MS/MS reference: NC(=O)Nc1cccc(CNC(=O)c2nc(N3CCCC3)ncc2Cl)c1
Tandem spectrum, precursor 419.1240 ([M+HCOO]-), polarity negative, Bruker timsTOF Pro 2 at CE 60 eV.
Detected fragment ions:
mz  rel_int
294.1323  10
292.1188  13
266.1432  6
161.0825  10
147.0559  86
146.0722  15
145.0401  9
132.0438  4
119.0601  100
96.0446  2
92.0498  14
